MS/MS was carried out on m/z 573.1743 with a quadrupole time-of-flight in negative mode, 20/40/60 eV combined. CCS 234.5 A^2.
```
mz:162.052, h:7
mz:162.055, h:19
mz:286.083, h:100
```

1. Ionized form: [2M-H]-
2. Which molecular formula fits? C14H13N3O4
3. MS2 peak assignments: 286.083 C14H12N3O4-, 162.055 C9H8NO2-
4. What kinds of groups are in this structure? carboxylic acid; amide; benzene ring; pyrazole
5. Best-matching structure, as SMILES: O=C(O)Cn1ccc(NC(=O)C2COc3ccccc32)n1
